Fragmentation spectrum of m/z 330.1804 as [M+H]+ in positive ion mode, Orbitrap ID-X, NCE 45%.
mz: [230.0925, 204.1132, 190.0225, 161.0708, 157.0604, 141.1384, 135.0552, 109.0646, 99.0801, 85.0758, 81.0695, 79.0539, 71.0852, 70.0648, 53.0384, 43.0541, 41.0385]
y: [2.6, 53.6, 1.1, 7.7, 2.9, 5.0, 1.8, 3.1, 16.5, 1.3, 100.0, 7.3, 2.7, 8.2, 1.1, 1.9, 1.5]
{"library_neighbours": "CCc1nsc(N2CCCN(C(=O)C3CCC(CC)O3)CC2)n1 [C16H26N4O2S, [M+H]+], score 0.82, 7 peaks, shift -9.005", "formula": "C18H23N3O3", "precursor_ion": "C18H24N3O3+", "fragments": "204.1132 C11H14N3O+, 161.0708 C9H9N2O+, 141.1384 C8H17N2+, 109.0646 C7H9O+, 99.0801 C6H11O+, 81.0695 C6H9+, 79.0539 C6H7+, 70.0648 C4H8N+", "smiles": "CC1(C)CCC(C(=O)N2CCN(c3nc4ccccc4o3)CC2)O1", "name": "2-[4-(5,5-dimethyloxolane-2-carbonyl)piperazin-1-yl]-1,3-benzoxazole"}
